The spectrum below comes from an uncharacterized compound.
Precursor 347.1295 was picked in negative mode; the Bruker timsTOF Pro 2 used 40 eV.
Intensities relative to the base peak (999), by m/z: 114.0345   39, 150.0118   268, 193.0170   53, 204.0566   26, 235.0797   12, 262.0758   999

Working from [M-H]-: M = 347.1295 + 1.0073 = 348.1368 Da.
formula_candidates=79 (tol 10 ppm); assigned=C17H21ClN4O2; error=+4.2 ppm; rdbe=9
Fragment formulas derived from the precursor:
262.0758 C13H13ClN3O-, loss of C4H7NO
193.0170 C9H6ClN2O-, loss of C8H14N2O
150.0118 C8H5ClN-, loss of C9H15N3O2
114.0345 C8H4N-, loss of C9H16ClN3O2
Assign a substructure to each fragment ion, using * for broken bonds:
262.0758 *N1CCN(C(=O)c2cc3cc(Cl)ccc3[nH]2)CC1
193.0170 *N(*)C(=O)c1cc2cc(Cl)ccc2[nH]1
150.0118 *c1cc2cc(Cl)ccc2[nH]1
114.0345 *c1ccc2[nH]c(*)cc2c1
In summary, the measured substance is CC(C)NC(=O)N1CCN(C(=O)c2cc3cc(Cl)ccc3[nH]2)CC1, of composition C17H21ClN4O2.
Closely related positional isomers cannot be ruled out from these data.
